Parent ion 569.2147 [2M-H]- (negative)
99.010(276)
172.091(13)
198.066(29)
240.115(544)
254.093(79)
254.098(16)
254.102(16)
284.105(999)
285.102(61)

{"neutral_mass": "285.1113", "formula": "C15H15N3O3", "precursor_ion": "C30H29N6O6-", "fragments": "284.105 C15H14N3O3-; 240.115 C14H14N3O-; 99.010 C4H3O3-", "rdbe": "10", "smiles": "c1ccc(Cn2cccn2)cc1N1CC(C(=O)O)CC1=O", "instrument": "Bruker timsTOF Pro 2", "collision_energy": "40 eV", "ccs": "227.3"}
